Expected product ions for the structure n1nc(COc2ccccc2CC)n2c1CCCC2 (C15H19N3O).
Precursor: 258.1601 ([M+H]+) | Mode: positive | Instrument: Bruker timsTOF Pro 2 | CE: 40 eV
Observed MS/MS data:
136.088 (I=100) "C7H10N3+"
137.095 (I=69) "C9H13O+"
122.072 (I=9) "C6H8N3+"
110.071 (I=4) "C5H8N3+"
97.064 (I=4)
95.061 (I=3)
Collision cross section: 162.4
